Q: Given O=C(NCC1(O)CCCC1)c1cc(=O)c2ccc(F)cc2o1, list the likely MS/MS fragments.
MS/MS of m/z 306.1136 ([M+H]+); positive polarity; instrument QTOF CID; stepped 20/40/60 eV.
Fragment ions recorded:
MAJOR: 165.035 208.041 288.104 306.114
MODERATE: 81.070 109.045 139.020 220.041 233.098 260.109
Collision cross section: 267.2
